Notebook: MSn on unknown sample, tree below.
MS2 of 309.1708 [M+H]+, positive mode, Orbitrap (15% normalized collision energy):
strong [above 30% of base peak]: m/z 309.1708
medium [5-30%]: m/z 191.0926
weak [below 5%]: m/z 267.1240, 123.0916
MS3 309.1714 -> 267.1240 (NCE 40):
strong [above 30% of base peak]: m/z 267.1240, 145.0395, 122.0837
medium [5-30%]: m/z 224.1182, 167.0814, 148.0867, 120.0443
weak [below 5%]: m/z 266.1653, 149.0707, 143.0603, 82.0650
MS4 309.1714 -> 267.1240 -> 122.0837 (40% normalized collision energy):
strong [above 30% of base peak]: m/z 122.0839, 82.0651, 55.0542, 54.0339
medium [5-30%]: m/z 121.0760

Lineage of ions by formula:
C18H21N4O+ -(C3H6)-> C15H15N4O+ -(C8H5N2O)-> C7H10N2+
{"formula": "C18H20N4O", "smiles": "CC(Cc1noc(-c2cnc3n2CCCC3)n1)c1ccccc1"}
